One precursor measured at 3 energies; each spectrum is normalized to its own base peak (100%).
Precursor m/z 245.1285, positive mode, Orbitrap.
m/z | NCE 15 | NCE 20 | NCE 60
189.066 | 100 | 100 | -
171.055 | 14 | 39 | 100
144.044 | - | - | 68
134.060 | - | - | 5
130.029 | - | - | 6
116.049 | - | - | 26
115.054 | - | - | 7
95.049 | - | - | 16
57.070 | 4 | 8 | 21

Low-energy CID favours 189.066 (C10H9N2O2+), whereas high-energy CID favours 171.055 (C10H7N2O+).
ADDUCT: [M+H]+
FORMULA: C14H16N2O2
SMILES: c1(-c2c(C(=O)O)cnn2C(C)(C)C)ccccc1
